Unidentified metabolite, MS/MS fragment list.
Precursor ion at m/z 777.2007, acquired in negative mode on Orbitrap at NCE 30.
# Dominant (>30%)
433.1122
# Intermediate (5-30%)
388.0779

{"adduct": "[M+Cl]-", "formula": "C33H42O19", "rdbe": "13", "class": "Phenylpropanoids and polyketides > Flavonoids > Flavonoid glycosides", "name": "Troxerutin", "smiles": "CC1OC(OCC2OC(Oc3c(-c4ccc(OCCO)c(OCCO)c4)oc4cc(OCCO)cc(O)c4c3=O)C(O)C(O)C2O)C(O)C(O)C1O"}
